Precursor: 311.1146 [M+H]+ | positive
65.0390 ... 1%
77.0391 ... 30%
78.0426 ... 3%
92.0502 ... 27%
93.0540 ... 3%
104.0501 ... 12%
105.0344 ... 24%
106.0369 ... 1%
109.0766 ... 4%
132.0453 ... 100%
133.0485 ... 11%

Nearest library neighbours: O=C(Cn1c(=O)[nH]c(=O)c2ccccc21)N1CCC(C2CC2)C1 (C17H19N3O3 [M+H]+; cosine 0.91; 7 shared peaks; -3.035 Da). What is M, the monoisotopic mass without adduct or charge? 310.1066. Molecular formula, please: C16H14N4O3. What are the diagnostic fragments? 77.0391 = phenyl. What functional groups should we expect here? amide; benzene ring; pyridine; pyrimidine. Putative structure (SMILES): O=C(Cn1c(=O)[nH]c(=O)c2ccccc21)NCc1ccccn1. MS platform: Bruker timsTOF Pro 2. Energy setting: 60 eV. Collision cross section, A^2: 169.6.
